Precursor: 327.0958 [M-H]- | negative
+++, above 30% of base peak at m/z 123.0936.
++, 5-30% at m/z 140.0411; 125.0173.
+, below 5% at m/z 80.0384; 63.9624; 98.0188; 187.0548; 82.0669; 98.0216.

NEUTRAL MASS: 328.1028
FORMULA: C13H20N4O2S2
PRECURSOR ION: C13H19N4O2S2-
SMILES: CC(C)Cn1cnc(S(=O)(=O)Nc2nc(C(C)C)cs2)c1
INSTRUMENT: Bruker timsTOF Pro 2
COLLISION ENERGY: 60 eV
CCS: 178.7
